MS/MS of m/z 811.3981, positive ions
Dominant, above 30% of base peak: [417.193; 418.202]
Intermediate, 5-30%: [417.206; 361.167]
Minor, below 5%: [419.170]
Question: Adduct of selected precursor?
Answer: [2M+Na]+
Question: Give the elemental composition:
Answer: C24H27FN2O2
Question: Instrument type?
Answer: Bruker timsTOF Pro 2
Question: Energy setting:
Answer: 20/40/60 eV combined
Question: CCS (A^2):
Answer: 245.8
